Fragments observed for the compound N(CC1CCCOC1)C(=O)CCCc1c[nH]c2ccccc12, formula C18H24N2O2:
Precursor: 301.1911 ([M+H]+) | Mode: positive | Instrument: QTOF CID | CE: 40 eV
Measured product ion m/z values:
"mz","height","Annotation"
"186.092","100","C12H12NO+"
"130.066","56","C9H8N+"
"168.081","39","C12H10N+"
"144.082","39","C10H10N+"
"158.097","27","C11H12N+"
"116.108","8","C6H14NO+"
"167.074","6","C12H9N+"
"143.074","6","C10H9N+"
"117.058","6","C8H7N+"
"81.071","5","C6H9+"
Ion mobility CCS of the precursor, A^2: 165.4
